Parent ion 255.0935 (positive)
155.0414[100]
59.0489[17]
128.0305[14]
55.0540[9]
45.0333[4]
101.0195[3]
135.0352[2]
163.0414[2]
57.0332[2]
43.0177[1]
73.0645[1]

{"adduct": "[M+H]+", "neutral_mass": "254.0867", "formula": "C12H12F2N2O2", "precursor_ion": "C12H13F2N2O2+", "fragments": "155.0414 C7H5F2N2+, 59.0489 C3H7O+, 55.0540 C4H7+", "smiles": "Fc1cc2c(cc1F)ncn2C(C(=O)O)C(C)C", "name": "2-(5,6-difluoro-1H-1,3-benzodiazol-1-yl)-3-methylbutanoic acid", "instrument": "Orbitrap ID-X", "collision_energy": "NCE 60%"}
